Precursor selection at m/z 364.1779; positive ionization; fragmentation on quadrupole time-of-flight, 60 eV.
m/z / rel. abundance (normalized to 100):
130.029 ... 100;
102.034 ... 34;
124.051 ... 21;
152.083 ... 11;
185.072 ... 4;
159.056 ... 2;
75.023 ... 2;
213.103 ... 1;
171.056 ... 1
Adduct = [M+H]+
Precursor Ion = C20H22N5O2+
Fragments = 185.072 C11H9N2O+, 152.083 C7H10N3O+, 130.029 C8H4NO+, 124.051 C5H6N3O+, 102.034 C7H4N+
Formula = C20H21N5O2
Groups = amide, aniline nitrogen, nitrile, benzene ring, piperidine
Smiles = N#Cc1ccccc1C(=O)N1CCCC(n2ncc(N3CCC3)cc2=O)C1
